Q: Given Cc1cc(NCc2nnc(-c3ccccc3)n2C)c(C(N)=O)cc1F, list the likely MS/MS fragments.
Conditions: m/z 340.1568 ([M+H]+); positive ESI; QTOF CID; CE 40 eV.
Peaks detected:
77.039, 2 <C6H5+> / 103.055, 3 / 109.045, 3 <C7H6F+> / 118.066, 53 <C8H8N+> / 119.061, 3 <C7H7N2+> / 136.056, 3 <C8H7FN+> / 160.087, 87 <C9H10N3+> / 164.051, 100 <C9H7FNO+> / 172.087, 91 <C10H10N3+> / 181.077, 2 <C9H10FN2O+> / 295.135, 2 <C17H16FN4+> / 323.131, 9 <C18H16FN4O+>
Ion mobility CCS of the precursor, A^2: 179.3
